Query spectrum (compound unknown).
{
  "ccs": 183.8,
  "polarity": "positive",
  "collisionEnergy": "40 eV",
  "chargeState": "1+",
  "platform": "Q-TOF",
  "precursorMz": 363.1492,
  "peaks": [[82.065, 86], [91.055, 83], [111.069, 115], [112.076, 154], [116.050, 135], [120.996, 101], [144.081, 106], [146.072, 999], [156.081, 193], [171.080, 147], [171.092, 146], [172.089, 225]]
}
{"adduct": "[M+H]+", "fragments": "171.092 C11H11N2+, 146.072 C8H8N3+, 120.996 C3H5O3S+, 112.076 C6H10NO+, 82.065 C5H8N+", "formula": "C17H22N4O3S", "rdbe": "9", "smiles": "CC(C)S(=O)(=O)C(C)C(=O)N1CC(n2cc(-c3ccccc3)nn2)C1", "name": "1-[3-(4-phenyl-1H-1,2,3-triazol-1-yl)azetidin-1-yl]-2-(propane-2-sulfonyl)propan-1-one"}
